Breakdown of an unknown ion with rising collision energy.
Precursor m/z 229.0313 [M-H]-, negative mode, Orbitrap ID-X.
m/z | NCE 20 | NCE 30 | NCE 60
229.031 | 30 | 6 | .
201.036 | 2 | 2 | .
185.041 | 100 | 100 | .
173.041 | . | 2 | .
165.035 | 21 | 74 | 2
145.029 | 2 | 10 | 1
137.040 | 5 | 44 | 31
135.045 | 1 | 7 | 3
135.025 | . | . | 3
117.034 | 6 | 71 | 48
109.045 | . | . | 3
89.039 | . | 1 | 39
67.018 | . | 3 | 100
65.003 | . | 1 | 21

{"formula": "C10H8F2O4", "smiles": "O=C(O)C1Cc2ccc(OC(F)F)cc2O1"}
